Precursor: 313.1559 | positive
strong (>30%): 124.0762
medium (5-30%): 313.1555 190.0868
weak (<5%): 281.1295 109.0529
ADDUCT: [M+H]+
FORMULA: C18H20N2O3
PRECURSOR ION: C18H21N2O3+
SMILES: COC(=O)c1cccc2c1CCCN2Cc1cncc(OC)c1
INSTRUMENT: Bruker timsTOF Pro 2
COLLISION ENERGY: 20 eV
CCS: 179.9
